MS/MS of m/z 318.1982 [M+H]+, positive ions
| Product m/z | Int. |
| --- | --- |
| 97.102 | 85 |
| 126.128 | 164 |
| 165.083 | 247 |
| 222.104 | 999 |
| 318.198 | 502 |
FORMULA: C18H24FN3O
FRAGMENTS: 222.104 C11H13FN3O+; 165.083 C9H10FN2+; 126.128 C8H16N+; 97.102 C7H13+
GROUPS: amide; secondary amine; nitrile; benzene ring; aryl fluoride
SMILES: c1(CN(C)C(=O)CNC2CCCCC2C)cc(C#N)ccc1F
NAME: N-[(5-cyano-2-fluorophenyl)methyl]-N-methyl-2-[(2-methylcyclohexyl)amino]acetamide
INSTRUMENT: Bruker timsTOF Pro 2
COLLISION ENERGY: 20 eV
CCS: 182.1
